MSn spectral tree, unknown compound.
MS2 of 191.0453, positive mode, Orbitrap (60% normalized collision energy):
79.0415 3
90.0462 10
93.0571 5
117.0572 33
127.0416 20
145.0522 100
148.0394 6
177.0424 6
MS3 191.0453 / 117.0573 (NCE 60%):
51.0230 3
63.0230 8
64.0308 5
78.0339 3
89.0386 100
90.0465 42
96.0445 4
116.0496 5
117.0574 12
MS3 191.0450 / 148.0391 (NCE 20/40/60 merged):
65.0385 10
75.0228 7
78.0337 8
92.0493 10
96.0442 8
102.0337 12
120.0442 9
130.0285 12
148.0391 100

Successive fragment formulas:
C9H7N2O3+, minus CNO3 gives C8H7N+
C9H7N2O3+, minus CHNO gives C8H6NO2+
ADDUCT	[M+H]+
FORMULA	C9H6N2O3
SMILES	O=[N+]([O-])c1ccc(O)c2ncccc12
NAME	Nitroxoline
